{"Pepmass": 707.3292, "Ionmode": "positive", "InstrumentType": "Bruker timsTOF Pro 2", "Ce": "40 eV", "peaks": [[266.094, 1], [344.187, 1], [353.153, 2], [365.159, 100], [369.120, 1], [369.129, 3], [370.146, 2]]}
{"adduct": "[2M+Na]+", "formula": "C18H22N4O3", "precursor_ion": "C36H44N8NaO6+", "smiles": "CC(=O)NC(C)(C)c1noc(C2CC(=O)N(c3ccc(C)cc3)C2)n1"}
